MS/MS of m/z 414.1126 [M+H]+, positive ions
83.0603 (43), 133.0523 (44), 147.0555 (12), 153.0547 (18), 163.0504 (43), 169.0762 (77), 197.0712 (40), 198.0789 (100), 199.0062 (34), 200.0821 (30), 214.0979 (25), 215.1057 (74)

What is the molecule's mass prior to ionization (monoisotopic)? 413.1045
Which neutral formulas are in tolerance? C21H15N7OS (-1.3 ppm), C14H18F3N3O8 (+1.8 ppm), C16H15F4N7S (+1.8 ppm), C20H19N3O5S (+1.9 ppm), C11H25ClFN3O8S (+4.4 ppm); 97 CHNOPSFCl formulas within 5 ppm
Which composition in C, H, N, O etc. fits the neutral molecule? C20H19N3O5S
Precursor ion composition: C20H20N3O5S+
Main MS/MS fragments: 214.0979 C12H12N3O+; 200.0821 C11H10N3O+; 199.0062 C8H7O4S+; 197.0712 C12H9N2O+; 169.0762 C11H9N2+; 83.0603 C4H7N2+
To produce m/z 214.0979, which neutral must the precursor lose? C8H8O4S
Annotated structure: COC(=O)c1ccc(S(=O)(=O)Nc2ccccc2Cc2nc(C3CC3)no2)cc1
Instrument: Orbitrap ID-X
Energy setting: 30% (normalized)
